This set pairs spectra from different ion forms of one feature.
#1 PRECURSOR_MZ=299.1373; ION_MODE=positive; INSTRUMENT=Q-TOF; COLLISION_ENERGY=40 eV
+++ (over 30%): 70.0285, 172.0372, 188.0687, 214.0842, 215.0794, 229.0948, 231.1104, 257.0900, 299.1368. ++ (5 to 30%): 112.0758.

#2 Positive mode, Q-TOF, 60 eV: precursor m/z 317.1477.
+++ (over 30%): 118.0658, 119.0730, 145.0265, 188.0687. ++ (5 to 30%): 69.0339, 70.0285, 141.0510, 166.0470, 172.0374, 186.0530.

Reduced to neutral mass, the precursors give 316.1406 from 299.1373 as [M+H-H2O]+; 316.1404 from 317.1477 as [M+H]+.
Q: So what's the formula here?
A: C15H19F3N2O2
Q: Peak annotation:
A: from the [M+H-H2O]+ precursor, 257.0900 C12H12F3N2O+; 215.0794 C10H10F3N2+; 214.0842 C11H11F3N+; 188.0687 C9H9F3N+; 172.0372 C8H5F3N+
Q: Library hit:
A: 4-hydroxy-1-{4-[4-(trifluoromethyl)phenyl]piperazin-1-yl}butan-1-one
Q: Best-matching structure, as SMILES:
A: O=C(CCCO)N1CCN(c2ccc(C(F)(F)F)cc2)CC1
